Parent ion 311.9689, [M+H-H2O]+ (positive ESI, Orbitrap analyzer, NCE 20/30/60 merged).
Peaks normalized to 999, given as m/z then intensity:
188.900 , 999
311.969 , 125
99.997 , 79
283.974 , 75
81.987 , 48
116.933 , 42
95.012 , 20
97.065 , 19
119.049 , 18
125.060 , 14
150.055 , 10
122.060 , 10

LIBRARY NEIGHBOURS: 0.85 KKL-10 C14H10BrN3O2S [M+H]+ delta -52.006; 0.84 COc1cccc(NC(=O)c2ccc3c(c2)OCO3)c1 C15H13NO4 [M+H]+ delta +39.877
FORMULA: C12H12BrNO3S
NEUTRAL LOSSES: CO (carbon monoxide) to 283.974
GROUPS: amide; alcohol; furan; thiophene; aryl bromide
SMILES: CC(O)(CNC(=O)c1cc(Br)cs1)c1ccco1
